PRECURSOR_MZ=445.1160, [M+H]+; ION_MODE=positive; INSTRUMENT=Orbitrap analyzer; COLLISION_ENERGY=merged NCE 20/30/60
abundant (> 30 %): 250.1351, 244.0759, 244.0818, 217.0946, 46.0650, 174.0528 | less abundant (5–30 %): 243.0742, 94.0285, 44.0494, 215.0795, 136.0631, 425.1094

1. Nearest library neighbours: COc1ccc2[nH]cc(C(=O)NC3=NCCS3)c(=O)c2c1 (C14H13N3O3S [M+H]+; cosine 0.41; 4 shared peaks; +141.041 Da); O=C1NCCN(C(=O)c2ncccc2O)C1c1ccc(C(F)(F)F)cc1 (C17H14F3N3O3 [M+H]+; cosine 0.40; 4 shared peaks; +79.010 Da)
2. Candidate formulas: C26H15F3N2O2 (+0.4 ppm), C18H19F3N4O4S (+1.8 ppm), C14H18FN8O6P (+3.7 ppm), C20H26ClO7P (-3.9 ppm); 160 CHNOPSFCl formulas within 5 ppm
3. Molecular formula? C18H19F3N4O4S
4. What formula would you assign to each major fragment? 217.0946 C10H12F3N2+, 174.0528 C8H7F3N+, 46.0650 C2H8N+
5. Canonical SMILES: CN(C)S(=O)(=O)c1c[nH]c(C(=O)N2CCNC(=O)C2c2ccc(C(F)(F)F)cc2)c1
